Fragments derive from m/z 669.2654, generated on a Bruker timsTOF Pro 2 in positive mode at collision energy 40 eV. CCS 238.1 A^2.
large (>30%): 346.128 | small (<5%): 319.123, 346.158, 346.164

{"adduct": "[2M+Na]+", "formula": "C17H17N5O2"}
